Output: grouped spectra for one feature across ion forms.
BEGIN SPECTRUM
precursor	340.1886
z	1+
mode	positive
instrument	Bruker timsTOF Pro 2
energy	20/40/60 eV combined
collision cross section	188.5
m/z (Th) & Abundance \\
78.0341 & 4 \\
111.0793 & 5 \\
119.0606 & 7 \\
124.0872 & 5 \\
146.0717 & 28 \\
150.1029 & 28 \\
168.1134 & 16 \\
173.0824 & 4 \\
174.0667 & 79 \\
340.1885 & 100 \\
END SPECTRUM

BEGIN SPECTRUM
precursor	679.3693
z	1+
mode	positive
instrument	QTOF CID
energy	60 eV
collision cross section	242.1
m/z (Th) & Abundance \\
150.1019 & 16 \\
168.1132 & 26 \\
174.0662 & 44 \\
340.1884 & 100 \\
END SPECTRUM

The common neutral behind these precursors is 339.1813 from 340.1886 as [M+H]+, 339.1810 from 679.3693 as [2M+H]+.
Give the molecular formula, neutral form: C17H21N7O
Propose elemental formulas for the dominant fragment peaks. from the [M+H]+ precursor, 174.0667 C9H8N3O+, 150.1029 C8H12N3+, 146.0717 C8H8N3+, 124.0872 C6H10N3+, 119.0606 C7H7N2+
Putative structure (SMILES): n1cc(C(=O)NC2CCc3nnc(CC)n3C2)cc2c(C)nn(C)c12
